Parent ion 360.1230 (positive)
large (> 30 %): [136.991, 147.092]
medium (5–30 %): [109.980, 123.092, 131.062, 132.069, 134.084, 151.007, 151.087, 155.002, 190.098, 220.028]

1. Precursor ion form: [M+H]+
2. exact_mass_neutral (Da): 359.1149
3. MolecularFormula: C17H18ClN5O2
4. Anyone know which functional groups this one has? amide; methoxy; nitrile; pyridine; pyrrolidine; imidazole; aryl chloride
5. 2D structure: O=C(c1ncc(C#N)cc1Cl)N1CC(OC)CC1c1nc(C)c(C)[nH]1
6. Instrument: Bruker timsTOF Pro 2
7. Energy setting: 60 eV
8. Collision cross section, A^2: 187.7
